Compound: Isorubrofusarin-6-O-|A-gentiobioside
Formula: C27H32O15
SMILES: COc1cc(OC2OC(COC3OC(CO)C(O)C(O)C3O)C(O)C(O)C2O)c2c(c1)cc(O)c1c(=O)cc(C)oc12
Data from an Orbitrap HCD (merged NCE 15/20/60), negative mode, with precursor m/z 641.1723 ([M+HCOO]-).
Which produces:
228.0416 3 C13H8O4-
229.0494 2 C13H9O4-
231.0287 2
256.0366 55 C14H8O5-
271.0607 100 C15H11O5-
323.0980 7 C12H19O10-
